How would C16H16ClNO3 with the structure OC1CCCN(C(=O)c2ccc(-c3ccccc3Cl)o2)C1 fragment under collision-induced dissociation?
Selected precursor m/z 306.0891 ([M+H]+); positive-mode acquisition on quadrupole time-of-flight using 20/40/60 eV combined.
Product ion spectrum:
- m [5-30%]: 114.047 [C9H6+] 288.079 [C16H15ClNO2+]
- s [>30%]: 149.016 [C9H6Cl+] 205.006 [C11H6ClO2+] 306.090 [C16H17ClNO3+]
